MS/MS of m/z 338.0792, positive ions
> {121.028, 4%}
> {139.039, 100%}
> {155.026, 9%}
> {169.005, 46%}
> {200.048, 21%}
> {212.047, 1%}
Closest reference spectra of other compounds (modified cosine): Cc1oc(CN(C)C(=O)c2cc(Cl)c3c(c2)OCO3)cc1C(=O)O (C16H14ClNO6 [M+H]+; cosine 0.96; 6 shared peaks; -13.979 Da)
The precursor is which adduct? [M+H]+
Which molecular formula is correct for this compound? C16H16ClNO5
Proposed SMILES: c1(C)oc(CN(C)C(=O)c2ccc(Cl)c(OC)c2)cc1C(=O)O
Proposed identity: 5-{[1-(4-chloro-3-methoxyphenyl)-N-methylformamido]methyl}-2-methylfuran-3-carboxylic acid
MS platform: Bruker timsTOF Pro 2
CE: 20 eV
CCS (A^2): 181.2
